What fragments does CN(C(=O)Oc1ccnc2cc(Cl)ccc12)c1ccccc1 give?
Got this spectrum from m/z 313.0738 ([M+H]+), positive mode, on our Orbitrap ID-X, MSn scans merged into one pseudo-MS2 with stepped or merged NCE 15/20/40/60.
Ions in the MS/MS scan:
134.0598 100 C8H8NO+
106.0652 74 C7H8N+
51.0229 32
77.0385 32 C6H5+
95.0491 31
313.0740 22 C17H14ClN2O2+
79.0542 12 C6H7+
105.0447 11
